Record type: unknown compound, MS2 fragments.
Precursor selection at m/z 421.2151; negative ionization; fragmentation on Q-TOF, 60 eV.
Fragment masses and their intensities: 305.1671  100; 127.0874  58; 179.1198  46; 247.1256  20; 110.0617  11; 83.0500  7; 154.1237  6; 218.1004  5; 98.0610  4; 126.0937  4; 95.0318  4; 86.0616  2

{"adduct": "[M+HCOO]-", "formula": "C21H29FN2O3", "smiles": "CCCC(=O)N1CCCC(C(=O)NC2(c3ccc(F)cc3)CCOCC2)C1"}
